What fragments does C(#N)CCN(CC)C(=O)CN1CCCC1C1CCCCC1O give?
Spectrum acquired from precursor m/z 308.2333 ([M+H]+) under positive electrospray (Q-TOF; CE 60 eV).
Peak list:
84.081:100 (C5H10N+);
82.066:47 (C5H8N+);
79.055:19 (C6H7+);
164.144:18 (C11H18N+);
91.055:17 (C7H7+);
77.039:16 (C6H5+);
93.071:13 (C7H9+);
81.070:13 (C6H9+);
111.092:13 (C6H11N2+);
122.098:11 (C8H12N+);
96.082:10 (C6H10N+);
67.055:9 (C5H7+);
136.113:8 (C9H14N+);
95.086:7 (C7H11+);
107.086:6 (C8H11+);
105.070:5 (C8H9+)
